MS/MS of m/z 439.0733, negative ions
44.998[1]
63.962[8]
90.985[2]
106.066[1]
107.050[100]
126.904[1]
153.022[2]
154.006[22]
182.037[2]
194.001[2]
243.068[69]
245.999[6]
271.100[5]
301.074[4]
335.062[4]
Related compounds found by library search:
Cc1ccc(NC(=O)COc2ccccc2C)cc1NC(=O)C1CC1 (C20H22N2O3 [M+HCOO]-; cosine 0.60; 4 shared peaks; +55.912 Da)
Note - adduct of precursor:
[M+HCOO]-
Which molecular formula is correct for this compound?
C18H19ClN2O4S
Determine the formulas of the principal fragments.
243.068 C14H12ClN2-, 154.006 C7H5ClNO-, 107.050 C7H7O-
Write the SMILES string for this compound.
Cc1cccc(OCC(=O)Nc2ccc(Cl)c(N3CCCS3(=O)=O)c2)c1
Instrument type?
Orbitrap ID-X
Energy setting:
60% (normalized)
